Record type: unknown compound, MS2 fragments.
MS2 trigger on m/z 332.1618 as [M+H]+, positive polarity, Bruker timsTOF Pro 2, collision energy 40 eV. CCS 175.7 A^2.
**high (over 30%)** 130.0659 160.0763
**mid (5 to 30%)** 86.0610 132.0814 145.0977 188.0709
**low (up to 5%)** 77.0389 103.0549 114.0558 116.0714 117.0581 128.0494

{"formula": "C17H21N3O4", "smiles": "CNC(=O)C1CN(C(=O)Cc2c[nH]c3cccc(OC)c23)CCO1"}
